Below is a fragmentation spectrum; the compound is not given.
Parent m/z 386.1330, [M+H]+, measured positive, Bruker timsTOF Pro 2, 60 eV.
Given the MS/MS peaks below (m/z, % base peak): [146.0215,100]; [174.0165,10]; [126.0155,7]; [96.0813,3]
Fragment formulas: 174.0165 C7H3F3NO+; 146.0215 C6H3F3N+; 126.0155 C6H2F2N+
Seeing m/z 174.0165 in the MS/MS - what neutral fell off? C10H16N2O3
Determine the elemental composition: C17H18F3N3O4
Elucidated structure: O=C(O)C1CC(=O)N(C2CCN(C(=O)c3ncccc3C(F)(F)F)CC2)C1
